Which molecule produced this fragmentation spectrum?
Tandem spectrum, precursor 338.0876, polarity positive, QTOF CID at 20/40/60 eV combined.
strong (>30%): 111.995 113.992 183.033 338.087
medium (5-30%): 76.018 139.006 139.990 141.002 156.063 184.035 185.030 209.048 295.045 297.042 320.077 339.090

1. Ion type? [M+H]+
2. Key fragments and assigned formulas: 295.045 C14H10ClF2N2O+; 183.033 C8H8ClN2O+; 139.990 C6H3ClNO+; 139.006 C6H4ClN2+; 111.995 C5H3ClN+
3. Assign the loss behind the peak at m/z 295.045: C2H5N
4. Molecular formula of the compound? C16H14ClF2N3O
5. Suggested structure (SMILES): O=C(c1cc(Cl)ccn1)N1CCN(c2cccc(F)c2F)CC1
